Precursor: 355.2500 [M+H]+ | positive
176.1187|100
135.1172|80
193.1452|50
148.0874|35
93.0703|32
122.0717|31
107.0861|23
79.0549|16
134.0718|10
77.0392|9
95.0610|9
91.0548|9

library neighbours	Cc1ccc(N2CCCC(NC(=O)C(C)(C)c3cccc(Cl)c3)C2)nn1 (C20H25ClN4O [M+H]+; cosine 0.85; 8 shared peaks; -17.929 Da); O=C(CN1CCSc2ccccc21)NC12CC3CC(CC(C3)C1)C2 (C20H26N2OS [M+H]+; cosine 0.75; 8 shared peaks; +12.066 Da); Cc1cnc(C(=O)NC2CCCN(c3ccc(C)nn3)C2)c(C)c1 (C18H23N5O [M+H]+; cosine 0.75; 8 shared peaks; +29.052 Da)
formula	C21H30N4O
rdbe	9
groups	amide; piperidine
smiles	Cc1ccc(N2CCCC(NC(=O)C3C4CC5CC(C4)CC3C5)C2)nn1
instrument	Bruker timsTOF Pro 2
collision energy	60 eV
ccs	190.0
